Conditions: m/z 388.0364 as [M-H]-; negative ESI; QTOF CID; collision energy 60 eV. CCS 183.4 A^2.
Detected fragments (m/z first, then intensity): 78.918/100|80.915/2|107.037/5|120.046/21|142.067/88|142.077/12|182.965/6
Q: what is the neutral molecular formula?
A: C16H18BrF2NO3
Q: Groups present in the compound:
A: carboxylic acid, amide, benzene ring, aryl bromide
Q: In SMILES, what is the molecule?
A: O=C(O)CC(NC(=O)C1CCC(F)(F)CC1)c1cccc(Br)c1
